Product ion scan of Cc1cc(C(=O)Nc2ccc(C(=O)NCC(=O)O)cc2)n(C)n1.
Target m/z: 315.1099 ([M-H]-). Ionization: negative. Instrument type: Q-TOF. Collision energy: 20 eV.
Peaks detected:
(118.030 : 0.032)[C7H4NO-] (133.041 : 0.083)[C7H5N2O-] (175.051 : 0.153)[C9H7N2O2-] (214.099 : 0.981)[C12H12N3O-] (244.109 : 0.056)[C13H14N3O2-] (253.109 : 0.023)[C14H13N4O-] (269.104 : 0.041)[C14H13N4O2-] (271.120 : 1.000)[C14H15N4O2-] (315.111 : 0.750)[C15H15N4O4-]
Ion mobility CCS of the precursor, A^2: 180.2
